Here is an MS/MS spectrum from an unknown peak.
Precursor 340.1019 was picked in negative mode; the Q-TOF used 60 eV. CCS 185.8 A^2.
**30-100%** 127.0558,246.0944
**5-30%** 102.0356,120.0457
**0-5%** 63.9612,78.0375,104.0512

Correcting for [M-H]-, the parent compound comes out at 340.1019 + 1.0073 = 341.1092 Da.
69 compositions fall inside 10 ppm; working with C19H19NO3S (+1.8 ppm; RDBE 11).
Which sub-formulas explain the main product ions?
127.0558 C10H7-, loss of C9H11NO3S
102.0356 C7H4N-, loss of C12H14O3S
Compound: O=S(=O)(CCO)c1ccc(NCc2cccc3ccccc23)cc1; Formula: C19H19NO3S
